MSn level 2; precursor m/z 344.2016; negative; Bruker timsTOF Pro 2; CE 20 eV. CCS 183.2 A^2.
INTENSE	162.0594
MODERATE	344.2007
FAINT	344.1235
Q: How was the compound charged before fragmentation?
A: [M-H]-
Q: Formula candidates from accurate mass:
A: C16H31N3O3S (+0.8 ppm), C17H24FN7 (+3.3 ppm), C12H27N9OS (+8.5 ppm); 23 CHNOPSFCl formulas within 10 ppm
Q: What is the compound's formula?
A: C16H31N3O3S
Q: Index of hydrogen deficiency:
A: 3
Q: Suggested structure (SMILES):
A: CC1CN(C(=O)NCC2N(C)CCCC2(C)C)CCS(=O)(=O)C1
